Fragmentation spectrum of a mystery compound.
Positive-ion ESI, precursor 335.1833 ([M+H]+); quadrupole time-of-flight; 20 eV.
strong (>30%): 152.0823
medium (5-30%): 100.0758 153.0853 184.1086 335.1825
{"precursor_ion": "C15H23N6O3+", "fragments": "184.1086 C8H14N3O2+; 152.0823 C7H10N3O+; 100.0758 C5H10NO+", "formula": "C15H22N6O3", "smiles": "CCc1cc(NC(=O)N2CC(OC)CC2c2nc(C)no2)n(C)n1"}
